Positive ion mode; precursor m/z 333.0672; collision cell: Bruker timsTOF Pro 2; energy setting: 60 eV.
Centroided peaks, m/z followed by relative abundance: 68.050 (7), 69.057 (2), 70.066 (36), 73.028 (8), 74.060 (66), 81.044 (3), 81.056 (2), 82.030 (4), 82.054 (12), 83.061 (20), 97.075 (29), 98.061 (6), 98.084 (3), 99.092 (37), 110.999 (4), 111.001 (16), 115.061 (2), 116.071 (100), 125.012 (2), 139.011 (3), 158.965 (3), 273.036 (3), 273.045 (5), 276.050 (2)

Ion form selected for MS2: [M+H]+. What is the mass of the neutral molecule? 332.0598. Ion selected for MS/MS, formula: C13H18ClN2O4S+. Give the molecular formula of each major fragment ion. 116.071 C5H10NO2+; 99.092 C5H11N2+; 97.075 C5H9N2+; 74.060 C3H8NO+; 70.066 C4H8N+. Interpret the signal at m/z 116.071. C5H10NO2+. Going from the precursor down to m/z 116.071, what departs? C8H8ClNO2S. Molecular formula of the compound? C13H17ClN2O4S. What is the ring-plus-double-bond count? 6. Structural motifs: carboxylic acid, tertiary amine, sulfonamide, benzene ring, piperazine, aryl chloride. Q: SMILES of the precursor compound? O=C(O)CCN1CCN(S(=O)(=O)c2ccc(Cl)cc2)CC1.
